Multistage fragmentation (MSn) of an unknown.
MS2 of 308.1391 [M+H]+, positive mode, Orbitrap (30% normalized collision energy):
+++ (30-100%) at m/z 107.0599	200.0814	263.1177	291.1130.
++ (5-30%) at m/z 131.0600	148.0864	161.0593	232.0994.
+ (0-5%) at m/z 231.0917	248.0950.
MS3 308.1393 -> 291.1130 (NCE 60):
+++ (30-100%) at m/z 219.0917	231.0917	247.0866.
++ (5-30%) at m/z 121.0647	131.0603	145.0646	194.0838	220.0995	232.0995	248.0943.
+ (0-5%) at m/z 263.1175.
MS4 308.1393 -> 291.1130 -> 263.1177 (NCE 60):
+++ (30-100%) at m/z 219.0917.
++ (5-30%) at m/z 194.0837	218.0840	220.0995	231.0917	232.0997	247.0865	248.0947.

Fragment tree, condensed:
C18H18N3O2+ -(H3N)-> C18H15N2O2+ -(CO)-> C17H15N2O+
- What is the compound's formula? C18H17N3O2
- Report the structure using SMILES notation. c1(C2Nc3ccccc3NC3=C2C(=O)NC3)ccc(OC)cc1
